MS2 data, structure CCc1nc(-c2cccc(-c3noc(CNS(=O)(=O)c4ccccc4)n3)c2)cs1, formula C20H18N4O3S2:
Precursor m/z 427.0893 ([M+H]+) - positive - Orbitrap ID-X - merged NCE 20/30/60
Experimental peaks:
#|m/z (Th)|Intensity %
1|77.038|14
2|95.049|20
3|105.044|7
4|134.018|2
5|141.000|24
6|148.021|4
7|158.006|3
8|160.021|4
9|170.027|17
10|175.032|7
11|188.053|4
12|200.040|2
13|215.064|55
14|217.080|3
15|230.075|100
16|231.058|3
17|243.083|4
18|285.081|9
19|286.089|36
20|427.089|93
